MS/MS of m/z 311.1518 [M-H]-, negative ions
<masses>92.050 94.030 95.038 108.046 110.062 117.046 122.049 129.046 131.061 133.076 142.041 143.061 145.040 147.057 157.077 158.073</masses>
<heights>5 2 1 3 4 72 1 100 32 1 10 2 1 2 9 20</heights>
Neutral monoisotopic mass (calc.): 312.1586. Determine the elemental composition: C17H20N4O2. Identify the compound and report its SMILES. Cc1noc(C)c1CC(C)NC(=O)Cc1c[nH]c2ncccc12. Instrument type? Bruker timsTOF Pro 2. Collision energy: 60 eV. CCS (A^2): 175.0.
